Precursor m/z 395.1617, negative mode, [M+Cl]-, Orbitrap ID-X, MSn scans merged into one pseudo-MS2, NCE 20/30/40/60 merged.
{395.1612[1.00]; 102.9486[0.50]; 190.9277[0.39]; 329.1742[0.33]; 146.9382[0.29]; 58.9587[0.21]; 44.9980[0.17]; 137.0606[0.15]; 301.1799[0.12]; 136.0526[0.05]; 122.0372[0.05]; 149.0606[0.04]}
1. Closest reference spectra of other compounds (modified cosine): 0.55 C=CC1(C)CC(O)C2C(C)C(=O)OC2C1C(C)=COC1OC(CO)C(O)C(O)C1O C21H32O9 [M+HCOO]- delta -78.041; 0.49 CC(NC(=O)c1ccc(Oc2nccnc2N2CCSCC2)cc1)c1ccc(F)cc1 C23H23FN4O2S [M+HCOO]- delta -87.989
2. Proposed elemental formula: C21H28O5
3. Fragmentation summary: 329.1742 C20H25O4-; 301.1799 C19H25O3-; 137.0606 C8H9O2-; 136.0526 C8H8O2-; 122.0372 C7H6O2-
4. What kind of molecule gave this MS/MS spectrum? Steroids and steroid derivatives / Hydroxysteroids
5. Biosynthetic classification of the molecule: Terpenoids; Steroids; Pregnane steroids
6. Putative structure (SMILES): C12=CC(=O)CCC1(C)C1C(=O)CC3(C)C(CCC3(O)C(=O)CO)C1CC2
7. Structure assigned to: cortisone
8. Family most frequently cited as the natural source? Hominidae
